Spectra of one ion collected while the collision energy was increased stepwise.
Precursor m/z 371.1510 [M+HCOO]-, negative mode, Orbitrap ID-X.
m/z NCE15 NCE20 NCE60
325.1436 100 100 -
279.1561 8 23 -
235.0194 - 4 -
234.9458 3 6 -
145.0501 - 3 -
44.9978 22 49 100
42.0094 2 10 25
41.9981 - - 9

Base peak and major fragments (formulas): 325.1436 C13H21N6O2S-; 42.0094 N3-. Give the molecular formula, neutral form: C13H22N6O2S. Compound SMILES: [N-]=[N+]=NCCCNC(=O)CCCCC1SCC2NC(=O)NC21. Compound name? N-(3-Azidopropyl)biotinamide.
